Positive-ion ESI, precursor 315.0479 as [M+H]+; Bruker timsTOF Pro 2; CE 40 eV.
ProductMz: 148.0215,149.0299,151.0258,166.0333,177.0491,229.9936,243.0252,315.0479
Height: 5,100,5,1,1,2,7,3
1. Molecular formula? C12H14N2O4S2
2. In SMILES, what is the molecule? Cc1nc2ccc(S(=O)(=O)N(C)C(C)C(=O)O)cc2s1
